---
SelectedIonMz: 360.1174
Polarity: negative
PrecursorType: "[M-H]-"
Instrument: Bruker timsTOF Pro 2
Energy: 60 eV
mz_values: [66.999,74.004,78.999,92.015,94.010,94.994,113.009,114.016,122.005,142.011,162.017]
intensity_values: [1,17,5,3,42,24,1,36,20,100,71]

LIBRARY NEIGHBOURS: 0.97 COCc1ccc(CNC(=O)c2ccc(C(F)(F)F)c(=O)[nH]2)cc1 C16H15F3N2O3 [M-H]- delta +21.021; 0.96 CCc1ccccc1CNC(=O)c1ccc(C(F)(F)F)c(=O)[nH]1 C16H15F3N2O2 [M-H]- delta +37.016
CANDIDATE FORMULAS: C15H18F3N3O4 (-0.7 ppm), C11H22F2N3O6P (+9.0 ppm), C15H19ClF3N5 (-9.5 ppm); 87 CHNOPSFCl formulas within 10 ppm
FORMULA: C15H18F3N3O4
SMILES: CNC(=O)C1(COC)CCCN1C(=O)c1ccc(C(F)(F)F)c(=O)[nH]1
